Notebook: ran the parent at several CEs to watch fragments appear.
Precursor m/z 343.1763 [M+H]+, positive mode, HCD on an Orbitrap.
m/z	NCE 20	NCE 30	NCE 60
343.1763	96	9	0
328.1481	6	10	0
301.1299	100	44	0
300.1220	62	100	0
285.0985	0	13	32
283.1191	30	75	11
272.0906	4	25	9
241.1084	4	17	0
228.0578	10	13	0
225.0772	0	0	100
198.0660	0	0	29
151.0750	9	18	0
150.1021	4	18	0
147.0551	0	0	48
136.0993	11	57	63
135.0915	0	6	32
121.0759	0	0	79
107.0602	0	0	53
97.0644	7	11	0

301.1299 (C15H17N4O3+) dominates at low energy and 225.0772 (C12H9N4O+) at high energy.
Assign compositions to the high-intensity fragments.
301.1299 C15H17N4O3+, 300.1220 C15H16N4O3+, 285.0985 C14H13N4O3+, 283.1191 C15H15N4O2+, 272.0906 C13H12N4O3+, 241.1084 C13H13N4O+, 225.0772 C12H9N4O+, 198.0660 C11H8N3O+
Composition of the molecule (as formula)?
C18H22N4O3
Structure, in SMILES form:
c1cc(NC(=O)c2cnc(C(=O)OC)cn2)ccc1N(CC)C(C)C
